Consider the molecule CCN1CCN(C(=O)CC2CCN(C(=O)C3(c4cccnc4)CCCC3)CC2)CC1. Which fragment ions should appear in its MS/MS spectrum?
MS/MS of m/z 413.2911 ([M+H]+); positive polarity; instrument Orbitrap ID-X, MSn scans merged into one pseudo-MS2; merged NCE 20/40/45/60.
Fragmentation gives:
65.0385:24 92.0493:42 115.1228:18 117.0572:17 118.0650:27 126.0911:12 146.0962:100 413.2910:33
